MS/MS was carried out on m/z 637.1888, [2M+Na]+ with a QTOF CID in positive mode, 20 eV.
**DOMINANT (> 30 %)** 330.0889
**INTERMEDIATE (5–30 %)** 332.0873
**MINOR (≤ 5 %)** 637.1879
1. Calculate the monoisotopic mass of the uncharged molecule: 307.0991
2. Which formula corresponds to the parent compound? C14H17N3O3S
3. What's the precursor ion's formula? C28H34N6NaO6S2+
